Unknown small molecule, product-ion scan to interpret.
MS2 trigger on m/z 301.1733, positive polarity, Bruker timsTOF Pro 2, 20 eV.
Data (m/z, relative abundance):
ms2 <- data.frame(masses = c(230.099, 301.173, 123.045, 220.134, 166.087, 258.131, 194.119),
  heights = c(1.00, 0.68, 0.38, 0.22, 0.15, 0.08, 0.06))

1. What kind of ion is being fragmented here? [M+H]+
2. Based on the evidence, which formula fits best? C15H22F2N2O2
3. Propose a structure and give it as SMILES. Cc1c(C)coc1C(=O)N1CCN(CC(F)F)C(CC)C1
